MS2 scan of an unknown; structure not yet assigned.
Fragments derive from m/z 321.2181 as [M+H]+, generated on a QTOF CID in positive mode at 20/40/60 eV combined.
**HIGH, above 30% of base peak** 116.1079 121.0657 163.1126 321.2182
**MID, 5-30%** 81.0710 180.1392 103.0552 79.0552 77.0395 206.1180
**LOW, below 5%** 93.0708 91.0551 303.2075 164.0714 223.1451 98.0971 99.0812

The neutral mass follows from [M+H]+ as 321.2181 - 1.0073 = 320.2108 Da.
The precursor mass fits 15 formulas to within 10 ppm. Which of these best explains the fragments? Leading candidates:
C11H28N8OS +0.5 ppm, 66%
C18H28N2O3 +2.6 ppm, 100%
C12H29N6O2P +5.8 ppm, 63%
C11H25FN8O2 +7.4 ppm, 67%
Fragment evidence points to C18H28N2O3; deviation +2.6 ppm, 6 rings plus double bonds.
Top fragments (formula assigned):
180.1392 C11H18NO+, loss of C7H11NO2
163.1126 C11H15O+, loss of C7H14N2O2
121.0657 C8H9O+, loss of C10H20N2O2
116.1079 C6H14NO+, loss of C12H15NO2
81.0710 C6H9+, loss of C12H20N2O3
Q: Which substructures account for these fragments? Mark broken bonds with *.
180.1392 *NCCc1ccc(OC(C)C)cc1
163.1126 *CCc1ccc(OC(C)C)cc1
116.1079 *NC1CCC(CO)C1
81.0710 *CC1CCC(*)C1
The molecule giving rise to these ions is c1(CCNC(=O)NC2CCC(CO)C2)ccc(OC(C)C)cc1 (C18H28N2O3).
